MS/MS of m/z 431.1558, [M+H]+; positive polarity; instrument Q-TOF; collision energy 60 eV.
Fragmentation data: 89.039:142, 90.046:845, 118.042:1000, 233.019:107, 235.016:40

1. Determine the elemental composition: C23H27ClN2O2S
2. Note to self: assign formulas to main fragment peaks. 233.019 C13H10ClS+; 90.046 C7H6+; 89.039 C7H5+
3. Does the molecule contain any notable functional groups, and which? amide, thioether, benzene ring, piperidine, aryl chloride
4. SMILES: CCCNC(=O)C1CCN(C(=O)c2ccc(CSc3ccc(Cl)cc3)cc2)CC1
